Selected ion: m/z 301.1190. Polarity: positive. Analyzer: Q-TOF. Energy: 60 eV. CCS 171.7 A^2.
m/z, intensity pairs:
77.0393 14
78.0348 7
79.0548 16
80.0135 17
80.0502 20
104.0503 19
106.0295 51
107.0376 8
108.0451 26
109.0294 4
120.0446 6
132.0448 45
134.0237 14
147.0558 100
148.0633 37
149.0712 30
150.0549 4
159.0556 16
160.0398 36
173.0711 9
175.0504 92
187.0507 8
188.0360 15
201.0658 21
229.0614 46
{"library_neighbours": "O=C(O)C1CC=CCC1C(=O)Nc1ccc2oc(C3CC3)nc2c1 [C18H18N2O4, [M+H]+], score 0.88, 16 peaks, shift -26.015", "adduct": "[M+H]+", "formula": "C16H16N2O4", "fragments": "229.0614 C12H9N2O3+, 175.0504 C9H7N2O2+, 160.0398 C9H6NO2+, 149.0712 C8H9N2O+, 148.0633 C8H8N2O+, 147.0558 C8H7N2O+, 132.0448 C8H6NO+, 106.0295 C6H4NO+", "smiles": "Cc1nc2cc(NC(=O)C3CC=CCC3C(=O)O)ccc2o1"}
